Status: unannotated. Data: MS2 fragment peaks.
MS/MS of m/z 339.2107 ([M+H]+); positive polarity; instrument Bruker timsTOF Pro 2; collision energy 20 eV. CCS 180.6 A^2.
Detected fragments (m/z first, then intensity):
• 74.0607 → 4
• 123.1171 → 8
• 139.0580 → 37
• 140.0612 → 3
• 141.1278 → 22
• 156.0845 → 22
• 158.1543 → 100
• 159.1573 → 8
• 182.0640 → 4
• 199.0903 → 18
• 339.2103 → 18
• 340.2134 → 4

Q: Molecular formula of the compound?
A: C18H30N2O2S
Q: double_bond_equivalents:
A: 5
Q: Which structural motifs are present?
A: urea; thiophene
Q: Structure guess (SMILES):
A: Cc1ccc(CC(C)NC(=O)NC2CCOC(C(C)(C)C)C2)s1
Q: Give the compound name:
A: 1-(2-tert-butyloxan-4-yl)-3-[1-(5-methylthiophen-2-yl)propan-2-yl]urea
